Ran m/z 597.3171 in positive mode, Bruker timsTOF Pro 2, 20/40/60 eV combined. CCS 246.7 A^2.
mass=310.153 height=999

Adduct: [2M+Na]+
Formula: C16H21N3O2
Fragments: 310.153 C16H21N3NaO2+
